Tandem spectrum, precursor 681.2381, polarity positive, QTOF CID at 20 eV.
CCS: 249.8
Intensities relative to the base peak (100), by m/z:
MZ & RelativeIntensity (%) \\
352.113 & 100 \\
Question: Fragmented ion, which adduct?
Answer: [2M+Na]+
Question: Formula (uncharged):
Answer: C16H18F3NO3
